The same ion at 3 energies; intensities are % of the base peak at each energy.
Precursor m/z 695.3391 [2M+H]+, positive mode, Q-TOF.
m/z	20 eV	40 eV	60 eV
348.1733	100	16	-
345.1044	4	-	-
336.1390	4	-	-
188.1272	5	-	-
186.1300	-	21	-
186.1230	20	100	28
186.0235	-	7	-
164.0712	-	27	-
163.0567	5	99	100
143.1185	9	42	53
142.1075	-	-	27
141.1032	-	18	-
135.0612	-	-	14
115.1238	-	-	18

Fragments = 186.1230 C8H16N3O2+, 143.1185 C7H15N2O+, 141.1032 C7H13N2O+, 115.1238 C6H15N2+
Formula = C18H22FN3O3
Smiles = O=C(NC(C)c1cc2cccc(F)c2o1)N1CCCN(CC)C(=O)C1
